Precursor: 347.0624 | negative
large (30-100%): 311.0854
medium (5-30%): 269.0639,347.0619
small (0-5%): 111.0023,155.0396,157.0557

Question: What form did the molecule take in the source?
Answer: [M+Cl]-
Question: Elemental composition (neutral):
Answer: C10H16N8S2
Question: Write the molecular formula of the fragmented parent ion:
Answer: C10H16ClN8S2-
Question: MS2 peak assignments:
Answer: 311.0854 C10H15N8S2-, 269.0639 C9H13N6S2-, 111.0023 C4H3N2S-
Question: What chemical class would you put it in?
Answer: Organoheterocyclic compounds > Azoles > Thiazoles
Question: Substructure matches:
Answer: nitrile, guanidine, thioether, thiazole
Question: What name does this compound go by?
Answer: Tiotidine
Question: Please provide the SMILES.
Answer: CN=C(NC#N)NCCSCc1csc(N=C(N)N)n1
Question: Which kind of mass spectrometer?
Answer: Orbitrap ID-X
Question: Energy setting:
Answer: 15% (normalized)
